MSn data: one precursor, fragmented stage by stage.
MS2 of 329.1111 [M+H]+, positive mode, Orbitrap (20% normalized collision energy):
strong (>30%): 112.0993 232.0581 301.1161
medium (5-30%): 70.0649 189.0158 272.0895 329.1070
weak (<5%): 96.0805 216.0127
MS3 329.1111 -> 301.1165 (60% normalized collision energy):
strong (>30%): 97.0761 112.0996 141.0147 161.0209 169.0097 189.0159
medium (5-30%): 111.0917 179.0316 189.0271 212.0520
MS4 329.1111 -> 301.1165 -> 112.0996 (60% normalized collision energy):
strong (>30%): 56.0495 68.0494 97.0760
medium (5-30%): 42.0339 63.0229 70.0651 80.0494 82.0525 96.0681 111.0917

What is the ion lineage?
C15H16F3N2O3+ -(CO)-> C14H16F3N2O2+ -(C8H4F3O2)-> C6H12N2+
Formula: C15H15F3N2O3
Smiles: O=C(c1cc(O)ccc1C(F)(F)F)N1CCN(C2CC2)C(=O)C1
